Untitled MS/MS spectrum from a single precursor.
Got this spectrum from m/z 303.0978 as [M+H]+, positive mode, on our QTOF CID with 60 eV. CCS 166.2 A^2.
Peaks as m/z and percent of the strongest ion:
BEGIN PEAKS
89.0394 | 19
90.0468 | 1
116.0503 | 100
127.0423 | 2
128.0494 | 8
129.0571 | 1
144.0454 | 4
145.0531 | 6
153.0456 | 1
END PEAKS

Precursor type [M+H]+; M(neutral) = 303.0978 - 1.0073 = 302.0905 Da.
Accurate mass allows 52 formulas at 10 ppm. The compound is C15H14N2O5 (+0.8 ppm, 10 rings plus double bonds).
Proposed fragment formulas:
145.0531 C9H7NO+, loss of C6H8NO4
144.0454 C9H6NO+, loss of C6H9NO4
128.0494 C9H6N+, loss of C6H9NO5
116.0503 C8H6N+, loss of C7H9NO5
Structural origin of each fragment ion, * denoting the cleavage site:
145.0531 *c1cc(O)nc2ccccc12
144.0454 *c1cc(O)nc2ccccc12
128.0494 *c1cc(*)c2ccccc2n1
We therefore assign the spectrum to O=C(O)C1CN(C(=O)c2cc(O)nc3ccccc23)CCO1, a compound of formula C15H14N2O5.
